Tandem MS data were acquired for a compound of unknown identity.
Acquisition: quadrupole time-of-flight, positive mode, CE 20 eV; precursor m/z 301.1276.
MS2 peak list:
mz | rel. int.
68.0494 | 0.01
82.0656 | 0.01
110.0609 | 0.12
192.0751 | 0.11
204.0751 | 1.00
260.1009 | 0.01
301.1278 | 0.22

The [M+H]+ assignment implies a neutral mass of 301.1276 - 1.0073 = 300.1203 Da.
Formula: C13H15F3N4O, +1.8 ppm, RDBE 7 (one of 37 candidates at 10 ppm).
Formulas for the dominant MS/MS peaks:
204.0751 C8H9F3N3+, loss of C5H7NO
192.0751 C7H9F3N3+, loss of C6H7NO
110.0609 C6H8NO+, loss of C7H8F3N3
Q: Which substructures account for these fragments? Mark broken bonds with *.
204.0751 *CN(C)c1nc(C)cc(C(F)(F)F)n1
192.0751 *N(C)c1nc(C)cc(C(F)(F)F)n1
110.0609 *Cc1c(C)noc1C
Hence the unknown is Cc1cc(C(F)(F)F)nc(N(C)Cc2c(C)noc2C)n1, corresponding to C13H15F3N4O.
